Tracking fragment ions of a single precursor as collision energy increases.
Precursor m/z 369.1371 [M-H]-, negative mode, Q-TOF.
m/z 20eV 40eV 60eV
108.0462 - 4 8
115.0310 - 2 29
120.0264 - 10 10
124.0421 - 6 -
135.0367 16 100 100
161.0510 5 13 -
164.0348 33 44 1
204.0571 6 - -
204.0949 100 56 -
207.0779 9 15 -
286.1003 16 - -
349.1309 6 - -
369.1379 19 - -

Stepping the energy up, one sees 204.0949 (C11H11FN3-) lose its lead to 135.0367 (C7H4FN2-).
Fragments: 286.1003 C15H13FN3O2-, 207.0779 C10H11N2O3-, 204.0949 C11H11FN3-, 164.0348 C8H6NO3-, 161.0510 C9H6FN2-, 135.0367 C7H4FN2-, 120.0264 C7H3FN-
Formula: C19H19FN4O3
Smiles: C1CN(C(=O)CNC(=O)c2ccoc2C)CCN1c1cccc(F)c1C#N
